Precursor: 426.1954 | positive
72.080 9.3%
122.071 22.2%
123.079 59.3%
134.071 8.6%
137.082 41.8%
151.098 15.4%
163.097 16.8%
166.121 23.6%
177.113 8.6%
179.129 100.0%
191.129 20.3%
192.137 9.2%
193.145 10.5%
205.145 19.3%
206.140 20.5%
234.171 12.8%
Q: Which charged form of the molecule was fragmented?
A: [M+H]+
Q: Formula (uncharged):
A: C22H27N5O2S
Q: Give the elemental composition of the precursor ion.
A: C22H28N5O2S+
Q: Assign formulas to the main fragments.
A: 179.129 C9H15N4+, 137.082 C6H9N4+, 123.079 C6H9N3+
Q: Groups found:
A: sulfonamide; benzene ring; piperazine
Q: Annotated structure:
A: CCN(CC)c1ccc(N2CCN(S(=O)(=O)c3ccc4ccccc4c3)CC2)nn1
Q: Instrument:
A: Orbitrap ID-X
Q: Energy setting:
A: 60% (normalized)
